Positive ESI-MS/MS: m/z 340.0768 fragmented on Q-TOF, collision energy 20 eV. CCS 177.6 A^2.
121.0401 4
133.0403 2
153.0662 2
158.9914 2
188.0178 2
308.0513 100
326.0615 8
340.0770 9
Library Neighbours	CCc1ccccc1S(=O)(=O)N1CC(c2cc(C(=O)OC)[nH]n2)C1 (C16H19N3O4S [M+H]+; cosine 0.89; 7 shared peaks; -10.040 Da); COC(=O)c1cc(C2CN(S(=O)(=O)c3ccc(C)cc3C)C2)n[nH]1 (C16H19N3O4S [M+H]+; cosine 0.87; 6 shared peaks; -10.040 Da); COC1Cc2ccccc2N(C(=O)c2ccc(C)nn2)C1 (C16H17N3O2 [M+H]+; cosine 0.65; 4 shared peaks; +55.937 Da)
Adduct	[M+H]+
Neutral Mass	339.0689
Candidate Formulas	C14H14FN3O4S (+1.8 ppm), C7H17ClF2N5O4P (+6.0 ppm), C9H12F3N7O2S (-8.9 ppm), C12H13F4N3O2S (+9.0 ppm), C10H16ClFN5O3P (+9.4 ppm); 92 CHNOPSFCl formulas within 10 ppm
Formula	C14H14FN3O4S
Precursor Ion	C14H15FN3O4S+
Groups	ester, methoxy, sulfonamide, benzene ring, pyrazole, aryl fluoride
Smiles	COC(=O)c1cc(C2CN(S(=O)(=O)c3cccc(F)c3)C2)n[nH]1
